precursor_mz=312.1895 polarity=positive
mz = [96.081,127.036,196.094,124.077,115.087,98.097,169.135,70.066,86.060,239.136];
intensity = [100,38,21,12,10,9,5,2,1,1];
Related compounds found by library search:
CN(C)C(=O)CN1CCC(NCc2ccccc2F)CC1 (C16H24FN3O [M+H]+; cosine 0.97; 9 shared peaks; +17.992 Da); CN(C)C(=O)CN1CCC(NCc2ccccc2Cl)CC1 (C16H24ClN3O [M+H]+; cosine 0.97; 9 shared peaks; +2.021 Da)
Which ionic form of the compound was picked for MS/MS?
[M+H]+
Q: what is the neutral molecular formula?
C16H23F2N3O
Which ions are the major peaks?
196.094 C11H12F2N+; 127.036 C7H5F2+; 96.081 C6H10N+
Deduced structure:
CN(C)C(=O)CN1CCC(NCc2ccc(F)cc2F)CC1
Instrument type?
Bruker timsTOF Pro 2
CE:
40 eV
Collision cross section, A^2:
171.2
